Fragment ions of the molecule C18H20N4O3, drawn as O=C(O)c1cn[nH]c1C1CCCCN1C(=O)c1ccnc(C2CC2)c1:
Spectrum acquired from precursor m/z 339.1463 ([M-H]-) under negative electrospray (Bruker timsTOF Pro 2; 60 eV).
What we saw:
	80.0377 (14) [C4H4N2-]
	106.0532 (8)
	116.0516 (7) [C8H6N-]
	117.0455 (10) [C7H5N2-]
	118.0664 (100) [C8H8N-]
	119.0612 (7) [C7H7N2-]
	121.0774 (3) [C7H9N2-]
	133.0772 (13) [C8H9N2-]
